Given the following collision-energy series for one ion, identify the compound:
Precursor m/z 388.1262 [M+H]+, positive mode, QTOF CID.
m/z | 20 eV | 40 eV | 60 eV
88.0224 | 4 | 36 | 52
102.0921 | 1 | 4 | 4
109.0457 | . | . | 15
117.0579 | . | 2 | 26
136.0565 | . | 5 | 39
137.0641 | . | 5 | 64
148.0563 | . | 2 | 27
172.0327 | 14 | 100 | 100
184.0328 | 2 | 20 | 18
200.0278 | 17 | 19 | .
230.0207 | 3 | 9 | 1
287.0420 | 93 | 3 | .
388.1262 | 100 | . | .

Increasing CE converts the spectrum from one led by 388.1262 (C17H24ClFN3O2S+) to one led by 172.0327 (C8H8ClFN+).
1. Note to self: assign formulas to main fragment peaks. 287.0420 C12H13ClFN2OS+; 184.0328 C9H8ClFN+; 172.0327 C8H8ClFN+; 148.0563 C9H7FN+; 136.0565 C8H7FN+; 109.0457 C7H6F+; 88.0224 C3H6NS+
2. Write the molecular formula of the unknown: C17H23ClFN3O2S
3. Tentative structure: Fc1cccc(Cl)c1C(CNC(=O)C1CSCN1)N1CCOC(C)C1
4. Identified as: N-[2-(2-chloro-6-fluorophenyl)-2-(2-methylmorpholin-4-yl)ethyl]-1,3-thiazolidine-4-carboxamide
